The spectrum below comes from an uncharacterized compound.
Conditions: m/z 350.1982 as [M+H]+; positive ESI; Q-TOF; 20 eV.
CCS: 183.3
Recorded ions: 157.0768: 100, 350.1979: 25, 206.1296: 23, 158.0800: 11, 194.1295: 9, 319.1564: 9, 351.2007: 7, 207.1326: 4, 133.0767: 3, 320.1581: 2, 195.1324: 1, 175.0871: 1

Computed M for [M+H]+: 350.1982 - 1.0073 = 349.1909
10 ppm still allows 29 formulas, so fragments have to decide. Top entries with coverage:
C17H24FN5O2 -1.4 ppm, 86%
C20H23N5O +1.9 ppm, 85%
C18H28N3O2P -2.8 ppm, 80%
Coverage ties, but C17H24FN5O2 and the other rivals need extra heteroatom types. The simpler C20H23N5O is right (+1.9 ppm; RDBE 12).
Peak-by-peak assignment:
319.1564 C19H19N4O+, loss of methylamine (CH5N)
206.1296 C11H16N3O+, loss of C9H8N2
194.1295 C10H16N3O+, loss of C10H8N2
157.0768 C10H9N2+, loss of C10H15N3O
Interpreted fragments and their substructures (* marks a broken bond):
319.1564 *C(=O)CCC(CNc1ccc2ccccc2n1)C(*)c1cnn(C)c1
206.1296 *CC1CCC(=O)N(C)C1c1cnn(C)c1
194.1295 *C1CCC(=O)N(C)C1c1cnn(C)c1
157.0768 *CNc1ccc2ccccc2n1
Our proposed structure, CN1C(=O)CCC(CNc2ccc3ccccc3n2)C1c1cnn(C)c1, matches the formula C20H23N5O.
